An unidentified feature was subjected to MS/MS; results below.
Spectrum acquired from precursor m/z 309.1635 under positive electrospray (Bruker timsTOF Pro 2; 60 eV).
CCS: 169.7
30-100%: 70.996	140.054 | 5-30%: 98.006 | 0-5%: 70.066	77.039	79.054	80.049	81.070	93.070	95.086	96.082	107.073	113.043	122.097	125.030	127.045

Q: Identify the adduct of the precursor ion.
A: [M+H]+
Q: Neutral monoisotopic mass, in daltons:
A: 308.1558
Q: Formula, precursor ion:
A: C16H25N2O2S+
Q: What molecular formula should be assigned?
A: C16H24N2O2S
Q: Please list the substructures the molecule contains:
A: carboxylic acid, tertiary amine, pyrrolidine, thiazole
Q: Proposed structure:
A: CC(C)c1nc(CN2C(C(=O)O)CC3CCCCC32)cs1
Q: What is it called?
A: 1-{[2-(propan-2-yl)-1,3-thiazol-4-yl]methyl}-octahydro-1H-indole-2-carboxylic acid
